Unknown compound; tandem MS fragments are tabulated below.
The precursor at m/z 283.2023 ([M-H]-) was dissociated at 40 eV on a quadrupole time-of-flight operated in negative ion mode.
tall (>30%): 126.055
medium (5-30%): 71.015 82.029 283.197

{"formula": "C15H28N2O3", "smiles": "CC(C)CN(CC(C)C)C(=O)CN1CCC(C(=O)O)C1"}
